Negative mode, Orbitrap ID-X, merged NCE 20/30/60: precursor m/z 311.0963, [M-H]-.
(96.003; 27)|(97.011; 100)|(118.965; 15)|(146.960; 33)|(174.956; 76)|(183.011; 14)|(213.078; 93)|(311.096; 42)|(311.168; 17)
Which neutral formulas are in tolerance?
C15H18ClFN2O2 (-1.6 ppm), C13H22F2O2S2 (+2.1 ppm), C16H16N4OS (-2.9 ppm), C9H21N4O4PS (+4.7 ppm), C12H18F2O7 (+4.9 ppm); 26 CHNOPSFCl formulas within 5 ppm
What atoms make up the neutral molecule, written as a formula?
C16H16N4OS
Fragment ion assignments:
213.078 C11H9N4O-; 97.011 C5H5S-
Structure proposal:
n1cc(-c2cc(CNC(=O)Cc3cccs3)ccn2)cn1C
